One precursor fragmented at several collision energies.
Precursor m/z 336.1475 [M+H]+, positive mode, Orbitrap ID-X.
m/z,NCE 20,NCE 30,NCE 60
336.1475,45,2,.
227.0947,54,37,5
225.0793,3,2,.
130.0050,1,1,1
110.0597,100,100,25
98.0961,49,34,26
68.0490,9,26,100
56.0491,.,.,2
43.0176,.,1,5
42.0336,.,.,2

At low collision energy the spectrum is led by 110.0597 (C6H8NO+); at high energy, 68.0490 (C4H6N+) takes over.
1. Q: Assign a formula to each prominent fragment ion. 227.0947 C11H16ClN2O+, 110.0597 C6H8NO+, 98.0961 C6H12N+, 68.0490 C4H6N+
2. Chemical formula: C17H22ClN3O2
3. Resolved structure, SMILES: Cc1noc(C)c1CN1CCC(COc2ccncc2Cl)CC1
